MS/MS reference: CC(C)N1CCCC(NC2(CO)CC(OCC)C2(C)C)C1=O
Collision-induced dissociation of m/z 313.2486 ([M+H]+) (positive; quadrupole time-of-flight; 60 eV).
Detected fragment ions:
70.066 0.48 | 77.040 0.55 | 79.055 0.08 | 83.086 0.10 | 91.055 0.39 | 93.071 0.23 | 94.066 0.11 | 95.050 0.16 | 95.086 0.04 | 97.077 0.09 | 108.081 0.07 | 109.065 0.10 | 109.090 0.05 | 110.073 0.07 | 111.082 0.13 | 112.113 1.00 | 118.064 0.04 | 126.091 0.11 | 132.083 0.05 | 157.134 0.04
